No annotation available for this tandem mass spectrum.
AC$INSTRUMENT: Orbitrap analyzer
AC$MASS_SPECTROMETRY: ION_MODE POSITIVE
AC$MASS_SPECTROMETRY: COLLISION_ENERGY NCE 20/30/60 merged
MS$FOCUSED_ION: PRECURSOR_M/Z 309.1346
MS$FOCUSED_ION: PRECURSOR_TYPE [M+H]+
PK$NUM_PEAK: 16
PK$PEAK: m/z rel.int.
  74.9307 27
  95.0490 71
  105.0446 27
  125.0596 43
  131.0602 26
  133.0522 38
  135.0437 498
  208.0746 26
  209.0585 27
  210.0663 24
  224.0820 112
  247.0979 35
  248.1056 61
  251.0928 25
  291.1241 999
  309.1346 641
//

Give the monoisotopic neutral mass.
308.1273
Assign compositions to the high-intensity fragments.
291.1241 C17H15N4O+, 247.0979 C15H11N4+, 135.0437 C8H7O2+, 133.0522 C8H7NO+, 95.0490 C6H7O+
Losses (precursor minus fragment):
H2O (water) to 291.1241
From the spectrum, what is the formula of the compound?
C17H16N4O2
Which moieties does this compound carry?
amide; methoxy; benzene ring; pyridine
Assigned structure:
COc1ccc(C(=O)Nc2cccn3nc(C4CC4)nc23)cc1
Chemical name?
N-{2-CYCLOPROPYL-[1,2,4]TRIAZOLO[1,5-A]PYRIDIN-8-YL}-4-METHOXYBENZAMIDE
